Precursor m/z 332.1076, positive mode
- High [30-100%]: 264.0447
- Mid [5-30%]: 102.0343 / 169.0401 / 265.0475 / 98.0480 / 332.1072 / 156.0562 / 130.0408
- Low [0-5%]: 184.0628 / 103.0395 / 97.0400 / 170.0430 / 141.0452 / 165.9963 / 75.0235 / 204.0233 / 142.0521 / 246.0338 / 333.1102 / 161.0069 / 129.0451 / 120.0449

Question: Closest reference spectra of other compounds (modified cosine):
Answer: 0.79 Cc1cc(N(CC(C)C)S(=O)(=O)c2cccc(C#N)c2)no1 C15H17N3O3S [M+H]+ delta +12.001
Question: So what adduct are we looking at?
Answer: [M+H]+
Question: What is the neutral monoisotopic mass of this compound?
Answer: 331.0991
Question: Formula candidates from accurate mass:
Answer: C16H17N3O3S (+3.8 ppm), C14H19F2N3S2 (+4.5 ppm), C13H15F2N3O5 (+7.1 ppm); 67 CHNOPSFCl formulas within 10 ppm
Question: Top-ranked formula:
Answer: C16H17N3O3S
Question: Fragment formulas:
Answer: 264.0447 C11H10N3O3S+; 102.0343 C7H4N+; 98.0480 C4H6N2O+
Question: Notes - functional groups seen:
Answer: nitrile; sulfonamide; benzene ring
Question: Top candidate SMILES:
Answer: Cc1cc(N(CC2CCC2)S(=O)(=O)c2cccc(C#N)c2)no1
Question: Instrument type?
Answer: Bruker timsTOF Pro 2
Question: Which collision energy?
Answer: 20/40/60 eV combined
